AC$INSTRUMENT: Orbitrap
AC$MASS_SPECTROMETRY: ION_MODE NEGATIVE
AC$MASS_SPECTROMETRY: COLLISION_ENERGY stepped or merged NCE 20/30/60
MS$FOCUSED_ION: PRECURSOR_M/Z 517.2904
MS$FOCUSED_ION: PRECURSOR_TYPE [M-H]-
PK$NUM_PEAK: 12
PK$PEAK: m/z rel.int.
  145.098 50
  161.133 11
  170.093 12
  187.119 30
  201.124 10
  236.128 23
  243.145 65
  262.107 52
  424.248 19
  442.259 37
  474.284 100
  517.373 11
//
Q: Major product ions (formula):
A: 474.284 C27H40NO6-; 442.259 C26H36NO5-; 424.248 C26H34NO4-
Q: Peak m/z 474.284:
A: C27H40NO6-
Q: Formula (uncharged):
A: C28H42N2O7
Q: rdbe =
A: 9
Q: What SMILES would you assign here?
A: COC1CCC=C(C)C(=O)Nc2cc(O)cc(c2)CC(C)CC(OC)C(O)C(C)C=C(C)C1OC(N)=O
Q: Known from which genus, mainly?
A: Streptomyces
